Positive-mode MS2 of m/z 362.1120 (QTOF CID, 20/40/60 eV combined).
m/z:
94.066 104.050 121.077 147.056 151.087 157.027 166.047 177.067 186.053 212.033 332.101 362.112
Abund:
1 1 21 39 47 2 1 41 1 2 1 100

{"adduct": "[M+H]+", "formula": "C18H14F3N3O2", "smiles": "c1(C(=O)Nc2cnc3c(c2)COCC3)cc2ccc(C(F)(F)F)cc2[nH]1"}
